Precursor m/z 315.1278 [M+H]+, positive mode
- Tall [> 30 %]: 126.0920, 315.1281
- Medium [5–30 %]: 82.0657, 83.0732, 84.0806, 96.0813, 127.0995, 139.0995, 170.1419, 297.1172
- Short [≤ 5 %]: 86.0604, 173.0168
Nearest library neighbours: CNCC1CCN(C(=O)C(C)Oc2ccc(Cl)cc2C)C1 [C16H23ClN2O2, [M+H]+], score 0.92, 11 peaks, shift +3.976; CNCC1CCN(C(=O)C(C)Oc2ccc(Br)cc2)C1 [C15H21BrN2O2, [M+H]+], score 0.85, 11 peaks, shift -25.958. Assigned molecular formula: C15H20ClFN2O2. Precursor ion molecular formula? C15H21ClFN2O2+. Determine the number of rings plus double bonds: 6. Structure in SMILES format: CNCC1CCN(C(=O)C(C)Oc2ccc(F)cc2Cl)C1. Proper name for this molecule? 2-(2-chloro-4-fluorophenoxy)-1-{3-[(methylamino)methyl]pyrrolidin-1-yl}propan-1-one. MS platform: Bruker timsTOF Pro 2. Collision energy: stepped 20/40/60 eV. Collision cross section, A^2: 165.8.
